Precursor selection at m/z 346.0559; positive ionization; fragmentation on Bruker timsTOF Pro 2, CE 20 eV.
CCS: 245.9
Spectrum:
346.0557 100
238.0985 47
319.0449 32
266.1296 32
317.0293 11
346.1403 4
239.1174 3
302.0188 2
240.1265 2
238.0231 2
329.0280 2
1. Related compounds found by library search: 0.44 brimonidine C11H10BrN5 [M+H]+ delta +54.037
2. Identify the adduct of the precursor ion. [M+H]+
3. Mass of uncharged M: 345.0477
4. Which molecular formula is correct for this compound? C16H16BrN3O
5. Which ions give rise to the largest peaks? 317.0293 C15H14BrN2O+; 266.1296 C16H16N3O+; 238.0985 C14H12N3O+
6. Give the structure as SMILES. CCc1cc(Br)cc2c1N(C(=O)c1cncnc1)CCC2
